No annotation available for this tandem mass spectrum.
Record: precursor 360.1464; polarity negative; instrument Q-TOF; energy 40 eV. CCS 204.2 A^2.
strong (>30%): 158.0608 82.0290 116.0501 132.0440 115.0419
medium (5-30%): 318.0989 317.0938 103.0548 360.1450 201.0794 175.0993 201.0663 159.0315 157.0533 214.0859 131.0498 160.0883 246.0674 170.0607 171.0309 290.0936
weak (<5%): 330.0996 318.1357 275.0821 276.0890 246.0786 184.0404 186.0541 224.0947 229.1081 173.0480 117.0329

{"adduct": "[M-H]-", "neutral_losses": "C3H6 (propene) to 318.0989", "formula": "C20H19N5O2", "rdbe": "14", "groups": "amide, benzene ring, pyridine, pyrazole", "smiles": "Cc1onc(-c2ccccc2)c1C(=O)Nc1cnc2c(cnn2C(C)C)c1"}
